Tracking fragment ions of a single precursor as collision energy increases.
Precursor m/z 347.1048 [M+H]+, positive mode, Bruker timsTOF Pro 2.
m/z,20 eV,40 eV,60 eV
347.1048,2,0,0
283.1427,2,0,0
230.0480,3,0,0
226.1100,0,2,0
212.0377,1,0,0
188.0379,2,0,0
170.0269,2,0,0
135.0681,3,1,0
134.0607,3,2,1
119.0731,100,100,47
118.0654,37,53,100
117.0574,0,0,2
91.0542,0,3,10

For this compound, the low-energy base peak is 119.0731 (C8H9N+) and the high-energy base peak is 118.0654 (C8H8N+).
fragments	119.0731 C8H9N+, 118.0654 C8H8N+, 91.0542 C7H7+
formula	C17H18N2O4S
smiles	COc1cc(S(=O)(=O)N2CCc3ccccc32)ccc1NC(C)=O
